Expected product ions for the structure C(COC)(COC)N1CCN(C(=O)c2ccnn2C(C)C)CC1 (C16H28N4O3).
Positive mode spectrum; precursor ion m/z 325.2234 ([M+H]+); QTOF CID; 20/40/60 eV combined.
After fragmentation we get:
strong (>30%): 95.024 [C4H3N2O+] 137.071 [C7H9N2O+] 235.156 [C12H19N4O+] 325.224 [C16H29N4O3+]
medium (5-30%): 138.069 164.082 [C8H10N3O+] 293.198 [C15H25N4O2+]
weak (<5%): 180.113 [C9H14N3O+] 193.109 [C9H13N4O+] 206.129 [C11H16N3O+] 282.181 [C14H24N3O3+]
CCS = 181.6
